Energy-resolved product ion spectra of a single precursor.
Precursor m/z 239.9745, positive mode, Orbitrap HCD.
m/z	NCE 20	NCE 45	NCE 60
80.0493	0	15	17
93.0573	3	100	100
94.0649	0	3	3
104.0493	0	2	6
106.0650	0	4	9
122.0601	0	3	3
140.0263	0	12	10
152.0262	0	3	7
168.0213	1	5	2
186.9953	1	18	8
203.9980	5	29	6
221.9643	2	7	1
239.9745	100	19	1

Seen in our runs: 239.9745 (C8H9Cl3NO+) tops the low-energy scan, 93.0573 (C6H7N+) tops the high-energy scan.
Adduct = [M+H]+
Fragments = 203.9980 C8H8Cl2NO+; 186.9953 C8H7Cl2N+; 140.0263 C7H7ClN+; 93.0573 C6H7N+; 80.0493 C5H6N+
Formula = C8H8Cl3NO
Name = PETCM
Smiles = n1ccc(CC(O)C(Cl)(Cl)Cl)cc1
